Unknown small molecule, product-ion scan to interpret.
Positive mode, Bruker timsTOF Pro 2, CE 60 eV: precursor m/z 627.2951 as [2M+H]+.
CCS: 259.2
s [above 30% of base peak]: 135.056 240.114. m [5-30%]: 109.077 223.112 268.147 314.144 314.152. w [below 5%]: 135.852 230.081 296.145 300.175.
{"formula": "C17H19N3O3", "smiles": "CC(Cc1ccc(NC(=O)c2cnn(C3CC3)c2)cc1)C(=O)O", "name": "3-[4-(1-cyclopropyl-1H-pyrazole-4-amido)phenyl]-2-methylpropanoic acid"}
